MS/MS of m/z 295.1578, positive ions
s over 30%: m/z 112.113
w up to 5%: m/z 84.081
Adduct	[M+H]+
Formula	C16H23ClN2O
Groups	amide, tertiary amine, benzene ring, piperidine, aryl chloride
Smiles	Cc1cc(C)c(NC(=O)C(C)N2CCCCC2)c(Cl)c1
Instrument	Bruker timsTOF Pro 2
Collision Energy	40 eV
Ccs	170.1
